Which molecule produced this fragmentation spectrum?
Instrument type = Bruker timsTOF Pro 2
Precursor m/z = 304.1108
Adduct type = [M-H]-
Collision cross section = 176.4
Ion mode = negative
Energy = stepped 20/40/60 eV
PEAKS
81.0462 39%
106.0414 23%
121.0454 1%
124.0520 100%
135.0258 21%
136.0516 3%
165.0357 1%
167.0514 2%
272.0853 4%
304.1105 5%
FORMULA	C15H16FN3O3
SMILES	COC(=O)C(CNC(=O)c1cn[nH]c1C)c1ccc(F)cc1
NAME	methyl 2-(4-fluorophenyl)-3-[(5-methyl-1H-pyrazol-4-yl)formamido]propanoate
